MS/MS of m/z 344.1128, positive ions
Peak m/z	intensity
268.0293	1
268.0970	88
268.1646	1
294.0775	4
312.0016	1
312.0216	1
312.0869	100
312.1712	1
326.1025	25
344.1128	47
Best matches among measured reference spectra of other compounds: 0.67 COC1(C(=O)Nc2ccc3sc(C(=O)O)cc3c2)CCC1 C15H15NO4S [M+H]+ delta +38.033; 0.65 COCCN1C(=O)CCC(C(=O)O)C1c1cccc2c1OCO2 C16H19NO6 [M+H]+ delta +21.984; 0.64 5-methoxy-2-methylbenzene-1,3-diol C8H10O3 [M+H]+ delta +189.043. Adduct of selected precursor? [M+H]+. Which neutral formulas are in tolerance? C18H17NO6 (-0.2 ppm), C10H21N3O8S (+1.7 ppm), C11H23ClFN5S2 (-3.6 ppm), C12H26NO4PS2 (+4.2 ppm), C11H19F6NO2S (+4.2 ppm); 37 CHNOPSFCl formulas within 5 ppm. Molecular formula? C18H17NO6. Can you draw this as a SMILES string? COC(=O)c1cc(-c2cc3c(cc2C(=O)O)OCO3)n2c1CCCC2. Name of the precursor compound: 6-(1-(Methoxycarbonyl)-5,6,7,8-tetrahydroindolizin-3-yl)benzo[d][1,3]dioxole-5-carboxylic acid. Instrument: Orbitrap ID-X. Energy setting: NCE 15%.
